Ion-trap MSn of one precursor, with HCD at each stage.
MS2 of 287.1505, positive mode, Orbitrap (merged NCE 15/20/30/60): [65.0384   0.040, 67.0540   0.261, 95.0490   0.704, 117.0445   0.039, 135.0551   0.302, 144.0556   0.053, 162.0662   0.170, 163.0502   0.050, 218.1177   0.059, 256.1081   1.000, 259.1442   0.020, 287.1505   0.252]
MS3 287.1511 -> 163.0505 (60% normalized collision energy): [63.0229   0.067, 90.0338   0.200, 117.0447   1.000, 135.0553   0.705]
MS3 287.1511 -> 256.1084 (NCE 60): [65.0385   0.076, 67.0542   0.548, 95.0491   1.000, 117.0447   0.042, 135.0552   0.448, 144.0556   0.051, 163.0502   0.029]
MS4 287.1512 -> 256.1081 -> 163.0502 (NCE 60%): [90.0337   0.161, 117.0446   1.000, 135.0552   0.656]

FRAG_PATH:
C15H19N4O2+ -(CH5N)-> C14H14N3O2+
Give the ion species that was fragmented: [M+H]+. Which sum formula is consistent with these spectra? C15H18N4O2. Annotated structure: CNC(=O)C1CCCC1NC(=O)c1ccc2[nH]ccc2n1.
